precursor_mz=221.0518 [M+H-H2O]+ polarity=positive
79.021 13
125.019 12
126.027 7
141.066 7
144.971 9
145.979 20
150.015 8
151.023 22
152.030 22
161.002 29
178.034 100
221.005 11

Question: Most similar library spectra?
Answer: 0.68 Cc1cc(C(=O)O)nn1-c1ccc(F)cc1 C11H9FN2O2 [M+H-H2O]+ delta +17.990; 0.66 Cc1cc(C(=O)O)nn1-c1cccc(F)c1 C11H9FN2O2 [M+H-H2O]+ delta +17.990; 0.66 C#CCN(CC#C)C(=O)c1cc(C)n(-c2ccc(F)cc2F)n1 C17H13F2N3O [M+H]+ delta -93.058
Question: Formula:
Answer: C11H8F2N2O2
Question: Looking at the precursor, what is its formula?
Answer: C11H7F2N2O+
Question: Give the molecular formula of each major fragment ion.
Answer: 178.034 C9H4F2N2+
Question: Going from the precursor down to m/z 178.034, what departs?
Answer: C2H3O
Question: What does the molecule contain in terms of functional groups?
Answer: carboxylic acid, benzene ring, pyrazole, aryl fluoride
Question: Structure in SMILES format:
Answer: Cc1cc(C(=O)O)nn1-c1ccc(F)cc1F
Question: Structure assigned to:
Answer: 1-(2,4-difluorophenyl)-5-methyl-1H-pyrazole-3-carboxylic acid
Question: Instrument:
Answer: Orbitrap ID-X, MSn scans merged into one pseudo-MS2
Question: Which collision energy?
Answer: stepped or merged NCE 20/40/45/60
